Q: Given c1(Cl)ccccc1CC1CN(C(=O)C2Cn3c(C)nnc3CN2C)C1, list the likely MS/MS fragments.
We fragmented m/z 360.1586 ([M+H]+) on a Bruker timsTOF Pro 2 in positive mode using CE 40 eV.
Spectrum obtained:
big peaks (>30%): m/z 151.098
mid-size peaks (5-30%): m/z 82.066, 110.072, 123.092, 125.016, 165.047, 179.094, 360.161
CCS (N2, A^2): 187.2
